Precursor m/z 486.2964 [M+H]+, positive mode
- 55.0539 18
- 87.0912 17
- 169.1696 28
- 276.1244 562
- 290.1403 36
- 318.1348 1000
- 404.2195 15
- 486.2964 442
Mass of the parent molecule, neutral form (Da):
485.2903
Candidate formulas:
C18H41FN7O5P (+0.1 ppm), C25H41F2N3O2S (+0.8 ppm), C28H35N7O (-2.4 ppm), C23H46F2NO3PS (-2.6 ppm), C21H48N3O3PS2 (+3.4 ppm); 48 CHNOPSFCl formulas within 5 ppm
What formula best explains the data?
C28H35N7O
Please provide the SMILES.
Cc1ccc(-c2cc3c4nnc(CCC(=O)N5CCN(C6CCCCC6)CC5)n4ccn3n2)cc1C
Which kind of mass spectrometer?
Orbitrap ID-X
Collision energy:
merged NCE 20/45/60
